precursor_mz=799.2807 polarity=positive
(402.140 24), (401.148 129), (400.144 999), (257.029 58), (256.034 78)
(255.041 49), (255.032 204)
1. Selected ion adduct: [2M+H]+
2. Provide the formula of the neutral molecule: C21H22ClN3O3
3. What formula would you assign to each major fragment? 255.032 C14H8ClN2O+
4. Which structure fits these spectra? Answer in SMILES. O=C(c1ccc2ncn(-c3ccc(Cl)cc3)c2c1)N1CCC(OCCO)CC1
5. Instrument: Bruker timsTOF Pro 2
6. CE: 60 eV
7. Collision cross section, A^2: 287.1
